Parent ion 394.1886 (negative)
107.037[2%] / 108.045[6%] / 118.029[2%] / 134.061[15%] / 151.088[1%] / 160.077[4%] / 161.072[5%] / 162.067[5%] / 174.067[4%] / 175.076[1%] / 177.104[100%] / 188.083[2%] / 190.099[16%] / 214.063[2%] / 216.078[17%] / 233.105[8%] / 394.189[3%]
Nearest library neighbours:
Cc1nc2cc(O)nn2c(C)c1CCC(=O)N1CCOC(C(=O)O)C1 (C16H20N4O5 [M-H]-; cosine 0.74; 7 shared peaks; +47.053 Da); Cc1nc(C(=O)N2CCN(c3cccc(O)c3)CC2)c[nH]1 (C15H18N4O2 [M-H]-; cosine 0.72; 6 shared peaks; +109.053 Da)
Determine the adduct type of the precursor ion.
[M-H]-
Which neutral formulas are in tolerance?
C21H25N5O3 (+0.3 ppm), C15H30ClF4N3O2 (-1.0 ppm), C11H23F6N9 (-5.5 ppm); 64 CHNOPSFCl formulas within 10 ppm
Formula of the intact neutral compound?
C21H25N5O3
Write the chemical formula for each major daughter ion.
233.105 C11H13N4O2-; 216.078 C11H10N3O2-; 190.099 C10H12N3O-; 177.104 C10H13N2O-; 134.061 C8H8NO-
Substructure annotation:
amide; phenol; aniline nitrogen; benzene ring; piperazine; pyrazole; pyrimidine
Give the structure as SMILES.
Cc1nc2cc(O)nn2c(C)c1CCC(=O)N1CCN(c2ccccc2O)CC1
Chemical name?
3-{2-hydroxy-5,7-dimethylpyrazolo[1,5-a]pyrimidin-6-yl}-1-[4-(2-hydroxyphenyl)piperazin-1-yl]propan-1-one
Which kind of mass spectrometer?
Bruker timsTOF Pro 2
Collision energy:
40 eV
CCS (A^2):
187.6
